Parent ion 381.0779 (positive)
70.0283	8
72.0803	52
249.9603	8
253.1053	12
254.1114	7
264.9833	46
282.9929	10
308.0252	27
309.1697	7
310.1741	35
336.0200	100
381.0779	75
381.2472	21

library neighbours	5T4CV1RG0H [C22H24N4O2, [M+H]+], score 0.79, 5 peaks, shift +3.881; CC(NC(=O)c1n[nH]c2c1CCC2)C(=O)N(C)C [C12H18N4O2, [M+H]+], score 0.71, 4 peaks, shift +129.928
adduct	[M+H]+
neutral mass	380.0710
formula	C16H17ClN4O3S
smiles	COc1ccc(Cl)c2sc(N(CCN(C)C)C(=O)c3ccno3)nc12
instrument	Orbitrap ID-X
collision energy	merged NCE 20/30/60
